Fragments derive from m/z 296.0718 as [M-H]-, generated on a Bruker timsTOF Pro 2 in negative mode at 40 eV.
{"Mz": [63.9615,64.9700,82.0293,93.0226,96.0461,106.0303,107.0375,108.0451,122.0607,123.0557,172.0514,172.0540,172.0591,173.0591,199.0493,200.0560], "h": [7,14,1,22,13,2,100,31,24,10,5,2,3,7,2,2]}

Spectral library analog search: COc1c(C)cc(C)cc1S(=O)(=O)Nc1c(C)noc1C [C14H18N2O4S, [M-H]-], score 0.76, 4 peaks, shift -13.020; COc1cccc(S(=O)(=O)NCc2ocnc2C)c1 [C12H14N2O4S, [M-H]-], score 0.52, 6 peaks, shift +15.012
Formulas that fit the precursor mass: C12H15N3O4S (+2.5 ppm), C7H16ClN7O2S (+5.4 ppm), C7H13F2N7O2S (-9.7 ppm); 44 CHNOPSFCl formulas within 10 ppm
Formula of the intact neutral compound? C12H15N3O4S
Peak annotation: 123.0557 C6H7N2O-, 122.0607 C7H8NO-, 108.0451 C6H6NO-, 107.0375 C6H5NO-, 96.0461 C5H6NO-, 93.0226 C5H3NO-, 64.9700 HO2S-, 63.9615 O2S-
SMILES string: COc1cc(CNS(=O)(=O)c2c(C)noc2C)ccn1
